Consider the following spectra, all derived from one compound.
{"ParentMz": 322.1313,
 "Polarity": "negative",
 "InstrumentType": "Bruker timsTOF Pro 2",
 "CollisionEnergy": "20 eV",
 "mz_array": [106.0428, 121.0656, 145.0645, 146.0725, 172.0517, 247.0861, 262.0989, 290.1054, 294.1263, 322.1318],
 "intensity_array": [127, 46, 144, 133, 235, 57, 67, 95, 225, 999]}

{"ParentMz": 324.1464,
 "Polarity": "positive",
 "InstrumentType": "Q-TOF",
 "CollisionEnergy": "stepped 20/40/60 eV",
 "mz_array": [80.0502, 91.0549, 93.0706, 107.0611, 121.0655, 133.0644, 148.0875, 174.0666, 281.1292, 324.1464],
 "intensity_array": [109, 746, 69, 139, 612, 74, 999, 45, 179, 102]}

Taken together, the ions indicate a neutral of 323.1386 from 322.1313 as [M-H]-; 323.1391 from 324.1464 as [M+H]+.
Formula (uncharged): C17H17N5O2. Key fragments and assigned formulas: from the [M-H]- precursor, 290.1054 C16H12N5O-, 121.0656 C8H9O-. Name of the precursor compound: 2-(2-methoxyphenyl)-N-[3-(5-methyl-1H-1,2,3,4-tetrazol-1-yl)phenyl]acetamide. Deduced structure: COc1ccccc1CC(=O)Nc1cccc(-n2nnnc2C)c1.
